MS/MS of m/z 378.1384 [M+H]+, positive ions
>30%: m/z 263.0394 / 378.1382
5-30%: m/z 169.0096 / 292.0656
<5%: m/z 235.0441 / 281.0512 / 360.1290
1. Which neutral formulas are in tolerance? C19H21ClFN3O2 (+1.3 ppm), C17H26ClFNO3P (-3.1 ppm), C13H24N5O4PS (+6.5 ppm); 101 CHNOPSFCl formulas within 10 ppm
2. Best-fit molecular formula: C19H21ClFN3O2
3. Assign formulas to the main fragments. 360.1290 C19H20ClFN3O+, 292.0656 C14H12ClFN3O+, 263.0394 C13H9ClFN2O+, 235.0441 C12H9ClFN2+
4. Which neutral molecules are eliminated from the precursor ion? H2O (water) to 360.1290
5. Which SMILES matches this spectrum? C1CCc2c(C(=O)N3CC(C(C)(C)O)C3)nn(-c3ccc(Cl)cc3F)c21
6. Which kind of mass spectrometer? Bruker timsTOF Pro 2
7. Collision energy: stepped 20/40/60 eV
8. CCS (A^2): 192.2
